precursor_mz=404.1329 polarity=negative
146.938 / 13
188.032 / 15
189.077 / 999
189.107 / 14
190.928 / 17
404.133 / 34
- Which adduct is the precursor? [M-H]-
- Neutral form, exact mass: 405.1413
- Formula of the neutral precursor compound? C19H18F3N5O2
- Looking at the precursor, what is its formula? C19H17F3N5O2-
- Report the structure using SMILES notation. FC(F)(F)c1cccc(C(=O)NCCn2nc(-n3nc(C)cc3C)ccc2=O)c1
- MS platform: Orbitrap ID-X
- Energy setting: NCE 20
